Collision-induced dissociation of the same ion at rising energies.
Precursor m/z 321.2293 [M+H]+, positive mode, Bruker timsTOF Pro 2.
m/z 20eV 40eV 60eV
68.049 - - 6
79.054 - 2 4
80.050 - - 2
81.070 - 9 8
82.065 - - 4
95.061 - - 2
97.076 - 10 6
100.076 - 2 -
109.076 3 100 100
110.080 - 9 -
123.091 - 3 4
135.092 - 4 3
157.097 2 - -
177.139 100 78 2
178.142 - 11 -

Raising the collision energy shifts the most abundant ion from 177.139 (C11H17N2+) to 109.076 (C6H9N2+).
1. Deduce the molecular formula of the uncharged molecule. C17H28N4O2
2. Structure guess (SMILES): COC1CC(C(N)=O)N(Cc2cn(C)nc2C2CCCCC2)C1
